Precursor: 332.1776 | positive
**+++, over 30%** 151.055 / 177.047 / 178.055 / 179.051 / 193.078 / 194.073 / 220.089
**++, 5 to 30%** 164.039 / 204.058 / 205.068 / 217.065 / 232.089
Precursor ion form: [M+H]+
Candidate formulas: C18H22FN3O2 (+2.2 ppm), C10H21N9O4 (-4.0 ppm), C13H28F2NO4P (-6.3 ppm); 36 CHNOPSFCl formulas within 10 ppm
Which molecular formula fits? C18H22FN3O2
Peak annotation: 220.089 C11H11FN3O+; 194.073 C9H9FN3O+; 178.055 C9H7FN2O+
Tentative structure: n1cnc(NC2CCOC3(CCCC3)C2)c2ccc(OC)c(F)c12
Instrument: Bruker timsTOF Pro 2
CE: 60 eV
Collision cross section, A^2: 181.4
